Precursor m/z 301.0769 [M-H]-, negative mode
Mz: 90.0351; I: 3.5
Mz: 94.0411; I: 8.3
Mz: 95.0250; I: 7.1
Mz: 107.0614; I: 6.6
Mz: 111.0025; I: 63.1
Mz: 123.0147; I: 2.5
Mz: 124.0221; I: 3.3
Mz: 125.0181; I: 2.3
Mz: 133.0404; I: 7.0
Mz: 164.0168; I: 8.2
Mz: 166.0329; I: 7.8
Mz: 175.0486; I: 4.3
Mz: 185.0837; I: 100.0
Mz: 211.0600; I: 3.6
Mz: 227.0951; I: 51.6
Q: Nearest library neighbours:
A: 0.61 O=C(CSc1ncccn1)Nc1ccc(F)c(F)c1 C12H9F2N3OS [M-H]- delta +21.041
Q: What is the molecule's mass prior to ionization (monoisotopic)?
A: 302.0837
Q: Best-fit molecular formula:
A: C14H14N4O2S
Q: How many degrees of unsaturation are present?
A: 10
Q: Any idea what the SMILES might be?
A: CC(=O)Nc1cccc(NC(=O)CSc2ncccn2)c1
Q: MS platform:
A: Bruker timsTOF Pro 2
Q: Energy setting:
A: 40 eV
Q: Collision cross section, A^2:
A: 177.7
